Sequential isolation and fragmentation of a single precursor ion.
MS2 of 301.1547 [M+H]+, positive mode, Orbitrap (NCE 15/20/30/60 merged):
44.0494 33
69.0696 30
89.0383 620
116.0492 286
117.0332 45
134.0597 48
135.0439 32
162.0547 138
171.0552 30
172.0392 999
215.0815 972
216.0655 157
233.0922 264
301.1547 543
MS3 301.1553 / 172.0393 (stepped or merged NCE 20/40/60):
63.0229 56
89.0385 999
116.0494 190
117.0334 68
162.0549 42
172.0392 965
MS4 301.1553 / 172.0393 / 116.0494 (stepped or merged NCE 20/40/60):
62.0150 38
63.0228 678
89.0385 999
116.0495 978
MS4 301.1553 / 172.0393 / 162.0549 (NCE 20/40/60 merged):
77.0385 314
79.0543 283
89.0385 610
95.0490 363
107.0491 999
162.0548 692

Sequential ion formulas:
C17H21N2O3+, minus C7H15NO gives C10H6NO2+, minus C2O2 gives C8H6N+
{"formula": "C17H20N2O3", "smiles": "CCC1(C)COCCN1C(=O)c1ccc(-c2cnco2)cc1"}
